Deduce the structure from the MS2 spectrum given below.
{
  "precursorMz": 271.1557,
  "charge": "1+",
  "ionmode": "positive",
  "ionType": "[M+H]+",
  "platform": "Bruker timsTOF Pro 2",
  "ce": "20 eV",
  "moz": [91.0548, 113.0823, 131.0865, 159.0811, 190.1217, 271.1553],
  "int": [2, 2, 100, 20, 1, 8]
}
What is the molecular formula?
C15H18N4O
SMILES:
c1(CN(C)C(=O)C2(c3cccc(C)c3)CC2)nnc[nH]1
